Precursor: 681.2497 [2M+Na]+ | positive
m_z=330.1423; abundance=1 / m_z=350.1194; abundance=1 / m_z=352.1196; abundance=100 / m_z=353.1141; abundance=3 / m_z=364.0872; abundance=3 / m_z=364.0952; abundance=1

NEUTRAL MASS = 329.1288
FORMULA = C16H16FN5O2
INSTRUMENT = Bruker timsTOF Pro 2
COLLISION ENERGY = 40 eV
